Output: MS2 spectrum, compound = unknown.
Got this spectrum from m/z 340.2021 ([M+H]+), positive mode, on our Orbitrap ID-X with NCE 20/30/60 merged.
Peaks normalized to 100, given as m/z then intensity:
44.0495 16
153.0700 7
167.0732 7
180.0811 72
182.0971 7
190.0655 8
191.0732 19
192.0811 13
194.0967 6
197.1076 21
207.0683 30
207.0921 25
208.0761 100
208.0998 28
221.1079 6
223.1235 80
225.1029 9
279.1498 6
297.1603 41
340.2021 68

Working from [M+H]+: M = 340.2021 - 1.0073 = 339.1948 Da.
For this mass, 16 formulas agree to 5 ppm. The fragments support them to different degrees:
C11H27FN7O2P +0.1 ppm, 83%
C20H25N3O2 +0.4 ppm, 98%
C10H23F2N9O2 +1.6 ppm, 79%
Top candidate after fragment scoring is C20H25N3O2 at +0.4 ppm with RDBE 10.
Taking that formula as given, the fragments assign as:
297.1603 C18H21N2O2+, loss of C2H5N
223.1235 C15H15N2+, loss of C5H11NO2
208.0998 C14H12N2+, loss of C6H14NO2
208.0761 C14H10NO+, loss of C6H16N2O
207.0921 C14H11N2+, loss of C6H15NO2
207.0683 C14H9NO+, loss of C6H17N2O
197.1076 C13H13N2+, loss of C7H13NO2
191.0732 C14H9N+, loss of C6H17N2O2
180.0811 C13H10N+, loss of C7H16N2O2
Substructures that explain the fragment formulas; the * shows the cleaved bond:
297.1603 *C(C=C1c2cccc3[nH]cc(c23)CC1*)C(=O)NC(CC)CO
223.1235 *C1C=C2c3cccc4[nH]cc(c34)CC2N(C)C1
208.0998 *C1C=C2c3cccc4[nH]cc(c34)CC2N(*)C1
207.0921 *C1C=C2c3cccc4[nH]cc(c34)CC2N(*)C1
Class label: Alkaloids and derivatives > Ergoline and derivatives > Lysergic acids and derivatives
The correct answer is methylergonovine, C20H25N3O2, SMILES CCC(CO)NC(=O)C1C=C2c3cccc4[nH]cc(c34)CC2N(C)C1.
